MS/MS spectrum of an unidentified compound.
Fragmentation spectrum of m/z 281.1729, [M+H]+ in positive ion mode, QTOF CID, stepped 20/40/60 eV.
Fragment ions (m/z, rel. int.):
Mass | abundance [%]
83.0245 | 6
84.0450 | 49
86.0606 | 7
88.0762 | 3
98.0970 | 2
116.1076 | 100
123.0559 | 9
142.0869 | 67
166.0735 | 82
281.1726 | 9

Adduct [M+H]+ -> M = 281.1729 - 1.0073 = 280.1656 Da
Accurate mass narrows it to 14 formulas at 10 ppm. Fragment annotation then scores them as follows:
C9H21FN6O3 -1.0 ppm, 98%
C10H25N4O3P -2.9 ppm, 95%
C12H20N6O2 +3.0 ppm, 100%
C7H21ClN10 +6.1 ppm, 77%
Highest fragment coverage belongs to C12H20N6O2, which deviates by +3.0 ppm and has RDBE 6.
Identify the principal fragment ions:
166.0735 C6H8N5O+, loss of C6H13NO
142.0869 C7H12NO2+, loss of C5H9N5
123.0559 C6H7N2O+, loss of C6H14N4O
116.1076 C6H14NO+, loss of C6H7N5O
84.0450 C4H6NO+, loss of C8H15N5O
Which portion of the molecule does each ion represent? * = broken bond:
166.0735 *C(=O)NCc1nnnn1C1CC1
142.0869 *C(=O)N1CCCOCC1C
116.1076 *N1CCCOCC1C
Our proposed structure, CC1COCCCN1C(=O)NCc1nnnn1C1CC1, matches the formula C12H20N6O2.
